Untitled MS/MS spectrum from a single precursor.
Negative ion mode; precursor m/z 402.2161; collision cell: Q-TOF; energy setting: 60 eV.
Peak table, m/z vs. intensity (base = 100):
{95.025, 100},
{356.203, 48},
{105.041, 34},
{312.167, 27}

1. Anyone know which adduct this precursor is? [M+HCOO]-
2. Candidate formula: C19H27N5O2
3. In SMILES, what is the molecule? CCn1nccc1C1CCN(C(=O)C2CCCOC2c2cn[nH]c2)CC1
4. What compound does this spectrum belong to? 4-(1-ethyl-1H-pyrazol-5-yl)-1-[(2R,3R)-2-(1H-pyrazol-4-yl)oxane-3-carbonyl]piperidine
